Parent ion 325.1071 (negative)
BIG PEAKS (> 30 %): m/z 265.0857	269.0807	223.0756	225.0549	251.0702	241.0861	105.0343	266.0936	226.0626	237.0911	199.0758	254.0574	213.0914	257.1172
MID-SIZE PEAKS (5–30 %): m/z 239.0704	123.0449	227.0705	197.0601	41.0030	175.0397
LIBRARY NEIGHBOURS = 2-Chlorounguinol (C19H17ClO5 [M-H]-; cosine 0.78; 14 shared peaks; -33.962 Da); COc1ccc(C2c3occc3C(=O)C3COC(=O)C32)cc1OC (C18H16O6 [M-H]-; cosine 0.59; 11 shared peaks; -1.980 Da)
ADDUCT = [M-H]-
CANDIDATE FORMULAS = C12H20F6OS (+1.4 ppm), C11H19F5O5 (-2.7 ppm), C19H18O5 (-3.2 ppm); 32 CHNOPSFCl formulas within 5 ppm
FORMULA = C19H18O5
RDBE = 11
NP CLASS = Polyketides; Aromatic polyketides
GROUPS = lactone; phenol; benzene ring
SMILES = O1c2cc(O)cc(C)c2C(=O)Oc2c(C)c(O)cc(C(C)=CC)c21
NAME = Unguinol
REPORTED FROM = Aspergillus unguis
INSTRUMENT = Orbitrap ID-X
COLLISION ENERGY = NCE 60%
